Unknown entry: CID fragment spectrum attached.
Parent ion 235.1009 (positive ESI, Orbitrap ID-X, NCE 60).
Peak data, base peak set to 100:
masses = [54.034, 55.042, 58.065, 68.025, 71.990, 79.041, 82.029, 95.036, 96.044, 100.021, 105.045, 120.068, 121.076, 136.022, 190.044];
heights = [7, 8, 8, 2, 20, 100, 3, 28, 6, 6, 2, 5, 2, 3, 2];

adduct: [M+H]+
neutral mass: 234.0939
precursor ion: C11H15N4S+
formula: C11H14N4S
rdbe: 7
smiles: C1CCN1C(=S)NN=C(C)c1ccccn1
